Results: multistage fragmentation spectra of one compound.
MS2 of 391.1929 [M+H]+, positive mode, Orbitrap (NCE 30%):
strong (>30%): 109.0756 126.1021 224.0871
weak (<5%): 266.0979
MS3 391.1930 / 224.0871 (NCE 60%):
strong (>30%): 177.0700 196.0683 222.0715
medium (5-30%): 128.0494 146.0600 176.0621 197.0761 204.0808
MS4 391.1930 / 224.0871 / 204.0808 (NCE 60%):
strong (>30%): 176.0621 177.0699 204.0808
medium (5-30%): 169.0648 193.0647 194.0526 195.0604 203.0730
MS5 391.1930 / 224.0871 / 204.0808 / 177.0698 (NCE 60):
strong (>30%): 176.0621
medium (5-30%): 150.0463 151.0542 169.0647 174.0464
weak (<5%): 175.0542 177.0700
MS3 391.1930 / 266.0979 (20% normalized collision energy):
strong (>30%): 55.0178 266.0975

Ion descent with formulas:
C23H24FN4O+, minus C8H13N3O gives C15H11FN+, minus FH gives C15H10N+, minus CHN gives C14H9+
C23H24FN4O+, minus C6H11N3 gives C17H13FNO+
1. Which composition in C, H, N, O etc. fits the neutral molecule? C23H23FN4O
2. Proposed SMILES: Cn1cc(CCNC(=O)CCc2c(-c3ccccc3)[nH]c3ccc(F)cc23)cn1
